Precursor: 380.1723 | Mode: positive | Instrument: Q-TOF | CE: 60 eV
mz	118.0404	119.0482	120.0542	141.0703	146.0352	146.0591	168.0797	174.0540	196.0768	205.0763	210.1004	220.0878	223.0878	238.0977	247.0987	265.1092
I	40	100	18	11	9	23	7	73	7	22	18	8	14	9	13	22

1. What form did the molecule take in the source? [M+H]+
2. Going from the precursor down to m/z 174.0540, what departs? C10H14N4O
3. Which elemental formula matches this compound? C20H21N5O3
4. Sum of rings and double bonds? 13
5. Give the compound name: N-[1-(morpholin-4-yl)-1-oxo-3-phenylpropan-2-yl]-[1,2,4]triazolo[4,3-a]pyridine-6-carboxamide
6. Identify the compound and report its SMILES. O=C(NC(Cc1ccccc1)C(=O)N1CCOCC1)c1ccc2nncn2c1
